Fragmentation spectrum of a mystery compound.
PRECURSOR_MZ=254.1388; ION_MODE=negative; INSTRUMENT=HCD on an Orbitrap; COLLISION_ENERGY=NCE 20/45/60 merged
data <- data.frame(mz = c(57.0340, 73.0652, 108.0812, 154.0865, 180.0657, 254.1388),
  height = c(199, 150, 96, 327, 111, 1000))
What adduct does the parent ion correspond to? [M-H]-
Peak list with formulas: 180.0657 C9H10NO3-; 154.0865 C8H12NO2-; 108.0812 C7H10N-; 73.0652 C4H9O-; 57.0340 C3H5O-
Based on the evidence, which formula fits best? C13H21NO4
SMILES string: CC(C)(C)OC(=O)N1CC2C(C1C(=O)O)C2(C)C
